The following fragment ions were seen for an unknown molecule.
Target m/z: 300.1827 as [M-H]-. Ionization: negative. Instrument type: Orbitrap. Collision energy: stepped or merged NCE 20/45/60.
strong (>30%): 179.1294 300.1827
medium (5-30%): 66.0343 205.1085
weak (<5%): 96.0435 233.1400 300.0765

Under [M-H]-, neutral M equals 300.1827 + 1.0073 = 301.1900 Da.
Entry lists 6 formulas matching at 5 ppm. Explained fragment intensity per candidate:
C16H23N5O -0.9 ppm, 100%
C8H25ClFN9 -1.9 ppm, 86%
C13H24FN5O2 -4.7 ppm, 88%
C16H23N5O explains the most fragment signal, so it is taken as the formula (-0.9 ppm, 8 rings plus double bonds).
Main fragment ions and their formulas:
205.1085 C10H13N4O-, loss of C6H9N
179.1294 C9H15N4-, loss of C7H7NO
96.0435 C3H4N4-, loss of C13H18NO
66.0343 C4H4N-, loss of C12H18N4O
Here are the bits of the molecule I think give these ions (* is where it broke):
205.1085 *C(=O)Nc1n[nH]c(CCC2CCCC2)n1
179.1294 *Nc1n[nH]c(CCC2CCCC2)n1
96.0435 *Cc1nc(N*)n[nH]1
66.0343 *n1cccc1
This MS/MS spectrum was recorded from CC(C(=O)Nc1n[nH]c(CCC2CCCC2)n1)n1cccc1, which has the formula C16H23N5O.
